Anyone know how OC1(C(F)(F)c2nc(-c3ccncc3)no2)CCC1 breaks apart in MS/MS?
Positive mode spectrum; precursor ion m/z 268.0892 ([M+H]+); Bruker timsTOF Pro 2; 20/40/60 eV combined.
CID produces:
ProductMz | int
105.0455 | 35
119.0486 | 2
120.0565 | 4
121.0405 | 21
192.0575 | 5
240.0589 | 34
268.0904 | 100
